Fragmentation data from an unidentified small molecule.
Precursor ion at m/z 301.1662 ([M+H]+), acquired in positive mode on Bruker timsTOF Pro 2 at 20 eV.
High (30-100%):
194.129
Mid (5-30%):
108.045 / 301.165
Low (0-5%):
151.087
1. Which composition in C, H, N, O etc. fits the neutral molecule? C16H20N4O2
2. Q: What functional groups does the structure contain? amide, methoxy, pyridine, piperazine
3. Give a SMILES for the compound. COc1ccc(N2CCN(C(=O)c3c[nH]cc3C)CC2)nc1
